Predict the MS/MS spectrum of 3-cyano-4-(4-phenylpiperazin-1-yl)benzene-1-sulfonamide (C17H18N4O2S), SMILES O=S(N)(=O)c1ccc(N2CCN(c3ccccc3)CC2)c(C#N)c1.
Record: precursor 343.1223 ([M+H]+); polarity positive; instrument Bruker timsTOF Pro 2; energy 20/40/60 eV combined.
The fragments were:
Tall (above 30% of base peak): 343.124 [C17H19N4O2S+]. Medium (5-30%): 117.058 [C8H7N+] 118.064 [C8H8N+] 120.082 [C8H10N+] 143.064 144.069 [C9H8N2+] 224.050 326.096 [C17H16N3O2S+]. Short (below 5%): 77.039 [C6H5+] 130.066 [C9H8N+] 131.074 [C9H9N+] 146.098 [C10H12N+] 158.085 [C10H10N2+] 210.034 246.116 [C17H14N2+] 262.135 [C17H16N3+].
